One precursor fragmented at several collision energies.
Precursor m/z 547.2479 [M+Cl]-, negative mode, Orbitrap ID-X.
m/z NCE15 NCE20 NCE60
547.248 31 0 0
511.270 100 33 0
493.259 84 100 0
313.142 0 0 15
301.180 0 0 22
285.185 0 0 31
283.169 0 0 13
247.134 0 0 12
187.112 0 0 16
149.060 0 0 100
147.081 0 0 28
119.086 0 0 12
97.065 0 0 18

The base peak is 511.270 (C30H39O7-) when the collision energy is low and 149.060 (C9H9O2-) when it is high.
fragments: 511.270 C30H39O7-, 493.259 C30H37O6-, 301.180 C19H25O3-, 285.185 C19H25O2-, 283.169 C19H23O2-, 187.112 C13H15O-, 149.060 C9H9O2-, 147.081 C10H11O-
formula: C30H40O7
class: Lipids and lipid-like molecules > Prenol lipids
np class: Terpenoids / Triterpenoids
name: Ganoderenic Acid D
smiles: CC(=CC(=O)CC(C)C(=O)O)C1CC(=O)C2(C)C3=C(C(=O)CC12C)C1(C)CCC(=O)C(C)(C)C1CC3O
main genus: Ganoderma
